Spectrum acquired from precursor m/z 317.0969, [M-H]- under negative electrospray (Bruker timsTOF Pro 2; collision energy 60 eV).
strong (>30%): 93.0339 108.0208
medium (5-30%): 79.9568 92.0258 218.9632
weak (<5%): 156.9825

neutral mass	318.1038
precursor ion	C16H17N2O3S-
fragments	93.0339 C6H5O-; 92.0258 C6H4O-; 79.9568 O3S-
formula	C16H18N2O3S
groups	phenol; sulfonamide; benzene ring; pyridine; piperidine
smiles	O=S(=O)(c1ccccc1O)N1CCC(c2ccncc2)CC1
